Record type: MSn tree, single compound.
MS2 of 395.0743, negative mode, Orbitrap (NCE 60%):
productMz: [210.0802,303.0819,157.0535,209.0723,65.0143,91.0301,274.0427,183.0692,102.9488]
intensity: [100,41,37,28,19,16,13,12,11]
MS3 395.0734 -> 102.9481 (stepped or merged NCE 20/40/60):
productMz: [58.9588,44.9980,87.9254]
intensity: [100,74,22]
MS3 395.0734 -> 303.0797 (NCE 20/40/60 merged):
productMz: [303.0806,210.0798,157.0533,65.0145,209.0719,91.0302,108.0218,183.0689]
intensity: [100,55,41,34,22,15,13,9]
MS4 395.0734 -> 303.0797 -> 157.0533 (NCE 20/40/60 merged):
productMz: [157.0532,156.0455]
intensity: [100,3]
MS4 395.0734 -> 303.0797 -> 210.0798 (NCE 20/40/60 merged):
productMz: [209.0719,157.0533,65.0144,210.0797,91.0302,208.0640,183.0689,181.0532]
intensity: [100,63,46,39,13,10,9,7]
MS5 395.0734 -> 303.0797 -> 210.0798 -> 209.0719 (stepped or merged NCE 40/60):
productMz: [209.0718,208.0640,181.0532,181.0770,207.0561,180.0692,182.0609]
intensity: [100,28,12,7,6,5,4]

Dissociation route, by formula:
C17H19N2O5S2- -(C2H4O2S)-> C15H15N2O3S-
adduct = [M-H]-
formula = C17H20N2O5S2
smiles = CCOc1ccc(S(=O)(=O)Nc2cccc(N3CCCS3(=O)=O)c2)cc1
